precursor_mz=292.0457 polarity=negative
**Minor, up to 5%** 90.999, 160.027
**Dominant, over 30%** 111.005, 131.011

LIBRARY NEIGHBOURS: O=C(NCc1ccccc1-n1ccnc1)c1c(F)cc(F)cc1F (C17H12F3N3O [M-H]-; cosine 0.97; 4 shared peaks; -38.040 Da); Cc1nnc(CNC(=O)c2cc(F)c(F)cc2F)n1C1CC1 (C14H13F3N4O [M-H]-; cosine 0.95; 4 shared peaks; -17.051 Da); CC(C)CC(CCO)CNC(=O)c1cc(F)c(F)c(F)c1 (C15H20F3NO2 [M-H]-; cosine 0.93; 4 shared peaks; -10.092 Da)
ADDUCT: [M-H]-
NEUTRAL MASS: 293.0524
FORMULA: C12H6F3N5O
RDBE: 11
SMILES: O=C(Nc1ccnc2ncnn12)c1c(F)cc(F)cc1F
INSTRUMENT: Bruker timsTOF Pro 2
COLLISION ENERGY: 40 eV
CCS: 159.7
